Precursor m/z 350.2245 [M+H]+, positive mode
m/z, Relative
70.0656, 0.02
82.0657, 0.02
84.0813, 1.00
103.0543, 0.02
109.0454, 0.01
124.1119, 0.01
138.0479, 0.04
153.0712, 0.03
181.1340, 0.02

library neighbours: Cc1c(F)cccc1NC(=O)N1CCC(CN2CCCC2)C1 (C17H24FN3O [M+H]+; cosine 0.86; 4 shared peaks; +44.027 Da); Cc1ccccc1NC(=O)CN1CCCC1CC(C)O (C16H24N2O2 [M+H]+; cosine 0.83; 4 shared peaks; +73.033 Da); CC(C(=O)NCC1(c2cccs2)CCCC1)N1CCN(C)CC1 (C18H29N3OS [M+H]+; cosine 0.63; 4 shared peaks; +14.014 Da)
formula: C19H28FN3O2
fragments: 84.0813 C5H10N+
groups: methoxy; tertiary amine; urea; benzene ring; pyrrolidine; aryl fluoride
smiles: COc1cc(CCNC(=O)N2CCC(CN3CCCC3)C2)ccc1F
name: N-[2-(4-fluoro-3-methoxyphenyl)ethyl]-3-[(pyrrolidin-1-yl)methyl]pyrrolidine-1-carboxamide
instrument: Bruker timsTOF Pro 2
collision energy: 60 eV
ccs: 174.3
